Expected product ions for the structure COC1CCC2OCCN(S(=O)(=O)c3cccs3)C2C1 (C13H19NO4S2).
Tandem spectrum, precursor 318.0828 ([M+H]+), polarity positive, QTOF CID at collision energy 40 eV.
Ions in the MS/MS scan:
77.039=77 [C6H5+]
79.055=172 [C6H7+]
81.070=58 [C6H9+]
82.995=57 [C4H3S+]
98.060=20 [C5H8NO+]
98.990=225
108.081=29 [C7H10N+]
110.073=31 [C7H10O+]
111.080=79 [C7H11O+]
138.092=27 [C8H12NO+]
139.099=29 [C8H13NO+]
140.107=26 [C8H14NO+]
146.958=999 [C4H3O2S2+]
148.954=135
190.000=142 [C6H8NO2S2+]
Ion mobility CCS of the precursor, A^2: 161.6
